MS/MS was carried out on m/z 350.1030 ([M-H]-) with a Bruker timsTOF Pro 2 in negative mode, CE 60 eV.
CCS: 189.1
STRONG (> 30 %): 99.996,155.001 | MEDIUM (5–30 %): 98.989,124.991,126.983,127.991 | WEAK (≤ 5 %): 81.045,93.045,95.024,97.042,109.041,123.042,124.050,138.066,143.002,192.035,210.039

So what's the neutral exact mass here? 351.1098. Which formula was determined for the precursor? C15H17ClN5O3-. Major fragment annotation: 155.001 C6H4ClN2O-, 127.991 C5H3ClNO-, 124.991 C5H2ClN2-, 99.996 C4H3ClN-, 98.989 C4H2ClN-. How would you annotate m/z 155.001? C6H4ClN2O-. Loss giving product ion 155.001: C9H13N3O2. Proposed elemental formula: C15H18ClN5O3. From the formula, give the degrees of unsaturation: 9. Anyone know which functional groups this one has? amide, tertiary amine, morpholine, aryl chloride. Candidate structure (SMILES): C(=O)(c1cc(Cl)c[nH]1)N1CC(N2CCOCC2c2nc(C)no2)C1.
